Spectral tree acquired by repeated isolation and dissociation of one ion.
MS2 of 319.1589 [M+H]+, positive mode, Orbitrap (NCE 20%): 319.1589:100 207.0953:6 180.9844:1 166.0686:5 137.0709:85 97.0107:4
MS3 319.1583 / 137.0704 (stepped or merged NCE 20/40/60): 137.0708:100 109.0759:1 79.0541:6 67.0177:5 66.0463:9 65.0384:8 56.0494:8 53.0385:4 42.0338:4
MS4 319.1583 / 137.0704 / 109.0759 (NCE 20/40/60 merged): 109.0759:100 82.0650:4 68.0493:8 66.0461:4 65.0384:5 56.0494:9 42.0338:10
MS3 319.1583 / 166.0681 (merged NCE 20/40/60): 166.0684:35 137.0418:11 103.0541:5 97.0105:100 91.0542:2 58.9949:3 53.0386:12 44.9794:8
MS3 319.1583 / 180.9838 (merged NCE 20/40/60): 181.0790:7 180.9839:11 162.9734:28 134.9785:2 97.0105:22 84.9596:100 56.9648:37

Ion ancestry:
C16H23N4OS+, minus C9H14N2S gives C7H9N2O+, minus CO gives C6H9N2+
C16H23N4OS+, minus C7H11N3O gives C9H12NS+
formula: C16H22N4OS
smiles: Cc1nn(C)c(C)c1C(=O)NC1CCN(Cc2ccsc2)C1
name: 1,3,5-trimethyl-N-{1-[(thiophen-3-yl)methyl]pyrrolidin-3-yl}-1H-pyrazole-4-carboxamide
